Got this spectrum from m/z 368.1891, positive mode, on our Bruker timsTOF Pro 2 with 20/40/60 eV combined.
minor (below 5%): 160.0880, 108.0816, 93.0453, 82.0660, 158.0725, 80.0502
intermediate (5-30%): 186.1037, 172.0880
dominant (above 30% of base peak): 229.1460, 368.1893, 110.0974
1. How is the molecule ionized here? [M+H]+
2. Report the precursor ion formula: C20H23FN5O+
3. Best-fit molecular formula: C20H22FN5O
4. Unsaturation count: 12
5. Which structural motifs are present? amide; tertiary amine; benzene ring; pyridine; piperidine; aryl fluoride
6. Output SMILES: CC(C(=O)Nc1cccc(F)c1)N1CCC(c2nnc3ccccn23)CC1
